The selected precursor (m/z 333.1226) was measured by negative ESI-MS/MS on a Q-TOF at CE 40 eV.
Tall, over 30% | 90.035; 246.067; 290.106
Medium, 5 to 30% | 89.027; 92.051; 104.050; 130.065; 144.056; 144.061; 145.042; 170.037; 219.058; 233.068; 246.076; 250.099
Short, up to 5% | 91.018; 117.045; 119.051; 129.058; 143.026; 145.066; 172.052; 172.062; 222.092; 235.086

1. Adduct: [M-H]-
2. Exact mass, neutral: 334.1291
3. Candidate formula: C16H14N8O
4. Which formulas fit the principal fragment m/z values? 250.099 C15H12N3O-, 246.067 C15H8N3O-, 104.050 C7H6N-, 90.035 C6H4N-, 89.027 C6H3N-
5. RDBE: 14
6. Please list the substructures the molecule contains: amide; benzene ring
7. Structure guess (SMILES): Cn1nnc2cc(C(=O)Nc3ccc(Cc4nnn[nH]4)cc3)ccc21
